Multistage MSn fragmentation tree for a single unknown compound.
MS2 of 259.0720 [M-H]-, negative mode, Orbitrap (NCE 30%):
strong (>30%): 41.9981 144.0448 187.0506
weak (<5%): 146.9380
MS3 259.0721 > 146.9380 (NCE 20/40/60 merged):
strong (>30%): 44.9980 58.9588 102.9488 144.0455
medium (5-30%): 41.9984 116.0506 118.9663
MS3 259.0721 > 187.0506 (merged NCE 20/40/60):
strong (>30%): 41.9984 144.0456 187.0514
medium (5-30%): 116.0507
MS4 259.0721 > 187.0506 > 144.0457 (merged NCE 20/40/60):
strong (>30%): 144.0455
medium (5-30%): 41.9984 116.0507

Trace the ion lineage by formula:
C13H11N2O4- -(C3H4O2)-> C10H7N2O2- -(CHNO)-> C9H6NO-
{"formula": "C13H12N2O4", "name": "3-[(1-oxo-1,2-dihydroisoquinolin-3-yl)formamido]propanoic acid", "smiles": "O=C(O)CCNC(=O)c1cc2ccccc2c(=O)[nH]1"}
